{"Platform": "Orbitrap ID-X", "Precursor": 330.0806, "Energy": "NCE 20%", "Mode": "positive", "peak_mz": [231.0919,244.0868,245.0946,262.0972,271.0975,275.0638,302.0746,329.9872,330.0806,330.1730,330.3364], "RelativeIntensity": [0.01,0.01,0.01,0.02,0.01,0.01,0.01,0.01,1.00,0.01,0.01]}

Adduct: [M+H]+
Formula: C18H11N5S
Groups: benzene ring; pyridine
Smiles: c1c(-c2ccccc2)nc2ccccc2c1-c1nn2cnnc2s1
Name: 2-phenyl-4-[1,2,4]triazolo[3,4-b][1,3,4]thiadiazol-6-ylquinoline
